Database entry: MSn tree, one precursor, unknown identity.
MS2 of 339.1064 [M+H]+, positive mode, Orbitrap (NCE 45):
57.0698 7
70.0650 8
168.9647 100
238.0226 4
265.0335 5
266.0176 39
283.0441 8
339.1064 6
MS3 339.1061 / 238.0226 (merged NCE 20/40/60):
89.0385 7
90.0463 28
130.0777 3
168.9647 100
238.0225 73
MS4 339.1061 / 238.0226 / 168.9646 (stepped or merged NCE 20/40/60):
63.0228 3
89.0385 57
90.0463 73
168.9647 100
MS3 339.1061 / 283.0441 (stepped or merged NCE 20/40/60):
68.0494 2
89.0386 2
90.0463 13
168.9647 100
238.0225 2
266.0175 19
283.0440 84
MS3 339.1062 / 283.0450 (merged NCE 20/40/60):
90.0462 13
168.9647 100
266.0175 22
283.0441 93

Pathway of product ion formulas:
C16H24BrN2O+, minus C5H11NO gives C11H13BrN+, minus C4H7N gives C7H6Br+
C16H24BrN2O+, minus C4H8 gives C12H16BrN2O+
C16H24BrN2O+, minus C4H8 gives C12H16BrN2O+
Question: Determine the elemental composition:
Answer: C16H23BrN2O
Question: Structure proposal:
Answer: CC(C)(C)NC(=O)C1CCN(Cc2ccccc2Br)C1
Question: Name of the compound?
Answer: 1-[(2-bromophenyl)methyl]-N-tert-butylpyrrolidine-3-carboxamide
